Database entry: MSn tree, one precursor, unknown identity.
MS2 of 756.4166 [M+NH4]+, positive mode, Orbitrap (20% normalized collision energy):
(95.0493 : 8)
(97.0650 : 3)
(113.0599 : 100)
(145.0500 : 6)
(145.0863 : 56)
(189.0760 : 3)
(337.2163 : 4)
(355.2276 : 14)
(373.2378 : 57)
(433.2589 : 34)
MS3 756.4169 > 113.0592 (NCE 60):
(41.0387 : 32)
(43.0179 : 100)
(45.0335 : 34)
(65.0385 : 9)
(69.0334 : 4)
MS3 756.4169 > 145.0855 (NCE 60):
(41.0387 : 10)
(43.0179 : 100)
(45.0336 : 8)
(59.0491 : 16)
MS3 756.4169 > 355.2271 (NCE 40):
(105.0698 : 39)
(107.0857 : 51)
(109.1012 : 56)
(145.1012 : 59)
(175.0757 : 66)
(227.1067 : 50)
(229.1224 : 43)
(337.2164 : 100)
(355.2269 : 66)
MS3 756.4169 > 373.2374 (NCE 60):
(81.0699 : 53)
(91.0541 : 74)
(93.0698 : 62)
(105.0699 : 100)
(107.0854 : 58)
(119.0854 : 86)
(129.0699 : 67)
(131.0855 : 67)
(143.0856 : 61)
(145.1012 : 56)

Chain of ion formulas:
C38H62NO14+ -(C32H53NO12)-> C6H9O2+
C38H62NO14+ -(C31H49NO11)-> C7H13O3+
C38H62NO14+ -(C15H31NO11)-> C23H31O3+
C38H62NO14+ -(C15H29NO10)-> C23H33O4+
Formula	C38H58O14
Name	Urechitoxin
Smiles	COC1CC(OC2CCC3(C)C(CCC4C3CCC3(C)C(C5=CC(=O)OC5)C(OC(C)=O)CC43O)C2)OC(C)C1OC1OC(CO)C(O)C(O)C1O
